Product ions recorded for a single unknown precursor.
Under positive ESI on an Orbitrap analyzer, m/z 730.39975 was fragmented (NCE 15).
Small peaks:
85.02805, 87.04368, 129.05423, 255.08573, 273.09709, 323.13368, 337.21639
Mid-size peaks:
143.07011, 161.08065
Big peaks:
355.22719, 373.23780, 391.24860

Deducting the [M+NH4]+ adduct from the precursor gives 730.39975 - 18.0338 = 712.3659 Da.
Entry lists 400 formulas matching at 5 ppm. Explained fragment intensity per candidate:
C35H51F3N4O8 0.0 ppm, 100%
C41H58ClO6P 0.0 ppm, 100%
C41H52N4O5S +0.1 ppm, 100%
C33H48N10O8 +0.4 ppm, 100%
C36H56O14 -1.5 ppm, 99%
Candidate C36H56O14 preferred (-1.5 ppm, RDBE 9); candidates such as C33H48N10O8 achieve the same coverage only with more heteroatom kinds.
The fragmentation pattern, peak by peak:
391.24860 C23H35O5+, loss of C13H25NO9
373.23780 C23H33O4+, loss of C13H27NO10
355.22719 C23H31O3+, loss of C13H29NO11
161.08065 C7H13O4+, loss of C29H47NO10
143.07011 C7H11O3+, loss of C29H49NO11
Rough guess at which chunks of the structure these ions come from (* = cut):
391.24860 *OC1CC(O)C2(C)C(CCC3C2CCC2(C)C(C4=CC(=O)OC4)CCC32O)C1
373.23780 *C1CC(O)C2(C)C(CCC3C2CCC2(C)C(C4=CC(=O)OC4)CCC32O)C1
143.07011 *C1OC(C)C(*)C(OC)C1O
The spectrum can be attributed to Acobioside a, C36H56O14, COC1C(O)C(OC2CC(O)C3(C)C(CCC4C3CCC3(C)C(C5=CC(=O)OC5)CCC43O)C2)OC(C)C1OC1OC(CO)C(O)C(O)C1O.
